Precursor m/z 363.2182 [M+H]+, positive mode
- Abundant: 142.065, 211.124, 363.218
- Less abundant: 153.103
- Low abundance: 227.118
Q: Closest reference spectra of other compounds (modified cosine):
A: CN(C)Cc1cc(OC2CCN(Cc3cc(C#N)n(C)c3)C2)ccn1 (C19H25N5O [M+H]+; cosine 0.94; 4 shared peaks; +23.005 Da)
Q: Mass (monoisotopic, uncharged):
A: 362.2107
Q: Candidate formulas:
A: C22H26N4O (+0.7 ppm), C10H29F2N8O2P (-2.7 ppm), C11H28F2N6O5 (+5.5 ppm), C16H28F2N4O3 (-5.6 ppm), C17H32FN2O3P (-7.0 ppm); 38 CHNOPSFCl formulas within 10 ppm
Q: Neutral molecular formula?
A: C22H26N4O
Q: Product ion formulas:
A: 211.124 C14H15N2+; 153.103 C8H13N2O+; 142.065 C10H8N+
Q: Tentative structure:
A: CN(C)Cc1cc(OC2CCN(Cc3cccc4cnccc34)C2)ccn1
Q: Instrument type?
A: Bruker timsTOF Pro 2
Q: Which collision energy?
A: 20 eV
Q: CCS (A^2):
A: 178.4
